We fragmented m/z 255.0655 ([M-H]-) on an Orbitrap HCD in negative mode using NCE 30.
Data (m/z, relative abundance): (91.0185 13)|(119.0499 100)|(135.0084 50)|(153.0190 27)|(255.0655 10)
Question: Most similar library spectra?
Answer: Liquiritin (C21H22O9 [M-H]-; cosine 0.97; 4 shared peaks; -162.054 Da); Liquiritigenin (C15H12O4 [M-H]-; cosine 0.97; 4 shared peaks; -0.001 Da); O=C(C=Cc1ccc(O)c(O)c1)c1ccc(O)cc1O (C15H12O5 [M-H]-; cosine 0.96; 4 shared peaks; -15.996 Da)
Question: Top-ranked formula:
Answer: C15H12O4
Question: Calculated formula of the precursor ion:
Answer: C15H11O4-
Question: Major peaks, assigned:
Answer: 135.0084 C7H3O3-; 119.0499 C8H7O-; 91.0185 C6H3O-
Question: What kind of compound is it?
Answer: Chalcones and dihydrochalcones
Question: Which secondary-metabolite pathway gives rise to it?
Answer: Shikimates and Phenylpropanoids > Flavonoids > Chalcones
Question: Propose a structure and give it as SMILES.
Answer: O=C(C=Cc1ccc(O)cc1)c1ccc(O)cc1O
Question: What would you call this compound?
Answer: isoliquiritigenin
Question: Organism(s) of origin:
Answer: Glycyrrhiza uralensis, Glycyrrhiza glabra, Glycyrrhiza inflata and others
